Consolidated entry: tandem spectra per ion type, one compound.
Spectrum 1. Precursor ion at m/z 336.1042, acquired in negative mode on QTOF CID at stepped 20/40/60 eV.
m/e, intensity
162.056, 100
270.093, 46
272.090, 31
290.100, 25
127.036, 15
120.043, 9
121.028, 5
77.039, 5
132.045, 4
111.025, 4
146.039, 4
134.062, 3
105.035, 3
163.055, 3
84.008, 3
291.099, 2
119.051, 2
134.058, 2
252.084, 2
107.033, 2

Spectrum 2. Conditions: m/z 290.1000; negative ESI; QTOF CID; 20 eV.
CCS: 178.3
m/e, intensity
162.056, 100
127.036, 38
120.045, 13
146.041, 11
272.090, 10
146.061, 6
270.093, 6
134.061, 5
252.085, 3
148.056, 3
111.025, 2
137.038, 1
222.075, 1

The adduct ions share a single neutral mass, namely 291.1060 from 336.1042 as [M+HCOO]-; 291.1073 from 290.1000 as [M-H]-.
{"formula": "C16H15F2NO2", "fragments": "from the [M-H]- precursor, 272.090 C16H12F2NO-; 162.056 C9H8NO2-; 146.041 C9H5FN-; 127.036 C7H5F2-; 120.045 C7H6NO-", "smiles": "O=C(NCC(O)Cc1ccc(F)cc1F)c1ccccc1", "name": "N-[3-(2,4-difluorophenyl)-2-hydroxypropyl]benzamide"}
